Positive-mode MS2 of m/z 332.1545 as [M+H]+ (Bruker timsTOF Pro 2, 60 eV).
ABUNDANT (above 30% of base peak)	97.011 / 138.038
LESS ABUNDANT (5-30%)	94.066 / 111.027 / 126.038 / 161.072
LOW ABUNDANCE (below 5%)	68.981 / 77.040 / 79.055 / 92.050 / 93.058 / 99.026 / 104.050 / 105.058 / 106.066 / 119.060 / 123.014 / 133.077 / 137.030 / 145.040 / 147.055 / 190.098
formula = C16H21N5OS
smiles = NC(=O)c1cnn2c1CC(CNCc1nc3c(s1)CCC3)CC2
